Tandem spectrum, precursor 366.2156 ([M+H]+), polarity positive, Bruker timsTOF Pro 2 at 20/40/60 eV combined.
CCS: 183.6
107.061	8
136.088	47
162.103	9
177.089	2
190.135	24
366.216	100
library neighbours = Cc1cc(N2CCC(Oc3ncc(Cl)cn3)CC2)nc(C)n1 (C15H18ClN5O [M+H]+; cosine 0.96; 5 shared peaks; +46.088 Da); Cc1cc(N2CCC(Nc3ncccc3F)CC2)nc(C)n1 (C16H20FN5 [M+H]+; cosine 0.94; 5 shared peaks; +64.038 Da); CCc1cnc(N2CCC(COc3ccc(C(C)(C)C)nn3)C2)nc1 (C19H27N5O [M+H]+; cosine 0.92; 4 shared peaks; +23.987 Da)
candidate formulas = C18H23N9 (+1.9 ppm), C19H31ClF3N (-3.8 ppm), C14H29ClFN7O (-6.3 ppm), C17H30F3N3S (-8.0 ppm); 32 CHNOPSFCl formulas within 10 ppm
formula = C18H23N9
fragments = 190.135 C11H16N3+, 162.103 C9H12N3+, 136.088 C7H10N3+, 107.061 C6H7N2+
smiles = N(c1cc(-n2cccn2)nc(N)n1)C1CCN(c2cc(C)nc(C)n2)CC1
